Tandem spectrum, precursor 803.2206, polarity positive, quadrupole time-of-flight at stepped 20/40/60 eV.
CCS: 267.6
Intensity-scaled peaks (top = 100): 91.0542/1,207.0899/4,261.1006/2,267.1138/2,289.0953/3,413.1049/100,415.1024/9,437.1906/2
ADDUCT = [2M+Na]+
FORMULA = C21H18N4O2S
SMILES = O=C(CCc1nc(-c2ccsc2)no1)N(Cc1ccccc1)c1ccccn1
